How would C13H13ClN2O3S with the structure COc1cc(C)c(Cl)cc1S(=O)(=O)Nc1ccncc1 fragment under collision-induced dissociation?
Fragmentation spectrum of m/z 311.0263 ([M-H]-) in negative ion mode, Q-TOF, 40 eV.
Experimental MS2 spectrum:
<peaks>
92.038[69]
93.046[47]
155.998[7]
195.056[21]
196.063[11]
231.034[100]
294.996[52]
311.026[10]
</peaks>
Ion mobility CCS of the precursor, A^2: 166.1
